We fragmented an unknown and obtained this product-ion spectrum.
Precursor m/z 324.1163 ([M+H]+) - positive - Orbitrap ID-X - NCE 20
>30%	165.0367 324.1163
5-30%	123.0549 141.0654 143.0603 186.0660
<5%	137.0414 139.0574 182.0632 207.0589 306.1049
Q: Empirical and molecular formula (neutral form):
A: C18H17N3OS
Q: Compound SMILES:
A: O=C(NN=Cc1c[nH]c2ccccc12)c1csc2c1CCCC2
Q: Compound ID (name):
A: N'-(1H-indol-3-ylmethylene)-4,5,6,7-tetrahydro-1-benzothiophene-3-carbohydrazide
